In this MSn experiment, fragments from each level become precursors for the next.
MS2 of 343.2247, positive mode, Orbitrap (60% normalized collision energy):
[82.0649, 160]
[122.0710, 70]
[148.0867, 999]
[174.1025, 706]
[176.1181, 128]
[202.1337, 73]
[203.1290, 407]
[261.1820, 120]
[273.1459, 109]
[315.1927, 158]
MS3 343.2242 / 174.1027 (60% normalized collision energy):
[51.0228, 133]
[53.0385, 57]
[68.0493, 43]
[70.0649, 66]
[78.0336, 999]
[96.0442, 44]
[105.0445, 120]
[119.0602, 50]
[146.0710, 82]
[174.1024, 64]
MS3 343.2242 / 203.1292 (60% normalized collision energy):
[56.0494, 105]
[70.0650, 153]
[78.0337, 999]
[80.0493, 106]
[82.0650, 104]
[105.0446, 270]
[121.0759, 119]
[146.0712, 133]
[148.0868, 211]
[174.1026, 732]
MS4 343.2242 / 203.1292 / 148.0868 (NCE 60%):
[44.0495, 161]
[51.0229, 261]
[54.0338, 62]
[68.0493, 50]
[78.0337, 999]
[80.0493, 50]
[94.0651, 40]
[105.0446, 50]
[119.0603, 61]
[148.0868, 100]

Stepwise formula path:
C18H27N6O+, minus C8H15N3O gives C10H12N3+
C18H27N6O+, minus C7H12N2O gives C11H15N4+, minus C3H5N gives C8H10N3+
{"adduct": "[M+H]+", "formula": "C18H26N6O", "smiles": "CC(C)c1noc(CN2CCN(c3cc(C4CCC4)ncn3)CC2)n1"}
